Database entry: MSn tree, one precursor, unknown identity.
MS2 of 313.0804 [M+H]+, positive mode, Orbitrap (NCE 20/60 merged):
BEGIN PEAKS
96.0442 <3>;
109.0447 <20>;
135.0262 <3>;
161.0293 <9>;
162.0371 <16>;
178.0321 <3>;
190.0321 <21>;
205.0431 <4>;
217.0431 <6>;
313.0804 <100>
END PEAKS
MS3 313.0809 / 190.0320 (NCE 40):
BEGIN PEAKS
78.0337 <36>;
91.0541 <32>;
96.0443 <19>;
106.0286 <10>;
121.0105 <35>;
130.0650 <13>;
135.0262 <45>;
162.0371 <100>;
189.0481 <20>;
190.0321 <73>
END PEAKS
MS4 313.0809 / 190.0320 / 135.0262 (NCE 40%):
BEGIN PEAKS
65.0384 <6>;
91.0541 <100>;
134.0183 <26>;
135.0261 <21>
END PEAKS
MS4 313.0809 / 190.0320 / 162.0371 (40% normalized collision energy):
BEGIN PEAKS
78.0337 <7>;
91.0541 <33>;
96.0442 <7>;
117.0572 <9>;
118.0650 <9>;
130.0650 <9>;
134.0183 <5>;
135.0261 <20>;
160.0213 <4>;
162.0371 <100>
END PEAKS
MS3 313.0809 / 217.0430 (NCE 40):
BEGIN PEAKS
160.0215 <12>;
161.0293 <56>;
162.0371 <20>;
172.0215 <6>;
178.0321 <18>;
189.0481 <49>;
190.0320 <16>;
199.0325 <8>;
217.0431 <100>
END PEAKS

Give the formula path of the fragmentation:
C17H14FN2OS+, minus C7H6FN gives C10H8NOS+, minus C2HNO gives C8H7S+
C17H14FN2OS+, minus C7H6FN gives C10H8NOS+, minus CO gives C9H8NS+
C17H14FN2OS+, minus C6H5F gives C11H9N2OS+
1. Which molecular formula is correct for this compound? C17H13FN2OS
2. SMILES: c1cc(-c2ccc(C(=O)NCc3ccc(F)cc3)cn2)cs1
3. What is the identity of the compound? N-[(4-FLUOROPHENYL)METHYL]-6-(THIOPHEN-3-YL)PYRIDINE-3-CARBOXAMIDE
